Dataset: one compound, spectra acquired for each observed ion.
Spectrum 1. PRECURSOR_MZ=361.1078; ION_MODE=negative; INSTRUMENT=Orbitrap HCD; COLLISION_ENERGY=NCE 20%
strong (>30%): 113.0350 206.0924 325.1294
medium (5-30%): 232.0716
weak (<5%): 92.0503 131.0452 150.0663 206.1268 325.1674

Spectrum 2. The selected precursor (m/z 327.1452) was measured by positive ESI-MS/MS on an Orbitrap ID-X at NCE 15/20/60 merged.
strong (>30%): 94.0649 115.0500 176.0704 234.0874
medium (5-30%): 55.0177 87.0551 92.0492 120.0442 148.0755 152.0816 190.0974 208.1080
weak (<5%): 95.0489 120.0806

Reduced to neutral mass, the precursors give 326.1384 from 361.1078 as [M+Cl]-, 326.1379 from 327.1452 as [M+H]+.
1. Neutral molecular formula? C17H18N4O3
2. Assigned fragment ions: from the [M+H]+ precursor, 234.0874 C11H12N3O3+; 176.0704 C10H10NO2+; 120.0442 C7H6NO+; 115.0500 C4H7N2O2+; 94.0649 C6H8N+
3. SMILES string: O=C(CCC(=O)NNC(=O)Nc1ccccc1)Nc1ccccc1
